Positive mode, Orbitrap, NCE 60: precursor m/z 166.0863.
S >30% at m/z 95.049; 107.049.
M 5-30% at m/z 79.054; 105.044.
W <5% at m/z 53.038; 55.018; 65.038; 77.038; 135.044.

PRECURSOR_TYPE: [M+H]+
MONOISOTOPIC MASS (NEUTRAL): 165.0790
What's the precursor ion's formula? C9H12NO2+
Key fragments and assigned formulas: 135.044 C8H7O2+, 107.049 C7H7O+, 95.049 C6H7O+, 79.054 C6H7+, 77.038 C6H5+
Composition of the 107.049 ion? C7H7O+
Neutral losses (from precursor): CH5N (methylamine) to 135.044
Anything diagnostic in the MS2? 77.038 = phenyl
Which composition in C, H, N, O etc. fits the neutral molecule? C9H11NO2
Unsaturation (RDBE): 5
Detected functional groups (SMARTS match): carboxylic acid, secondary amine, benzene ring
Structure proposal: c1(C(=O)O)ccc(CNC)cc1
Known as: 4-[(methylamino)methyl]benzoic acid
